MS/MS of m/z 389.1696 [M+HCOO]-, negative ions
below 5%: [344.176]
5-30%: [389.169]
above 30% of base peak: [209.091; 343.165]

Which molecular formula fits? C17H23F3N2O2. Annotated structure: N(C(=O)NC(CO)Cc1ccccc1)C1CCCC(C(F)(F)F)C1. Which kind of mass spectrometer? Bruker timsTOF Pro 2. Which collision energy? 20 eV. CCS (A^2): 194.2.
